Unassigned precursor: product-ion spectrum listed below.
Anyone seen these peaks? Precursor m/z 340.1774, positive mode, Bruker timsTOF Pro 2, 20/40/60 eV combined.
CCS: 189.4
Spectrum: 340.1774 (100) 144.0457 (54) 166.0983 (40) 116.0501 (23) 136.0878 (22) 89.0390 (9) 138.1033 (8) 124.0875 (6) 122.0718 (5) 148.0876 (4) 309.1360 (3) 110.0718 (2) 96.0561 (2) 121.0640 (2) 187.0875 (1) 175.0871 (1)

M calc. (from [M+H]+): 340.1774 - 1.0073 = 339.1701 Da
Taking C18H21N5O2 from the 33 candidates at 10 ppm (+1.8 ppm error, RDBE 11).
Top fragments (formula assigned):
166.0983 C8H12N3O+, loss of C10H10N2O
148.0876 C8H10N3+, loss of C10H12N2O2
144.0457 C9H6NO+, loss of C9H16N4O
138.1033 C7H12N3+, loss of C11H10N2O2
136.0878 C7H10N3+, loss of C11H12N2O2
124.0875 C6H10N3+, loss of C12H12N2O2
122.0718 C6H8N3+, loss of C12H14N2O2
116.0501 C8H6N+, loss of C10H16N4O2
89.0390 C7H5+, loss of C11H17N5O2
Fragment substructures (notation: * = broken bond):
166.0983 *CC1OCCC1c1nc(C)n[nH]1
144.0457 *C(=O)c1ccc(C)c(C#N)c1
124.0875 *CCC(*)c1nc(C)n[nH]1
122.0718 *CCC(*)c1nc(C)n[nH]1
Compound: Cc1n[nH]c(C2CCOC2CN(C)C(=O)c2ccc(C)c(C#N)c2)n1; Formula: C18H21N5O2
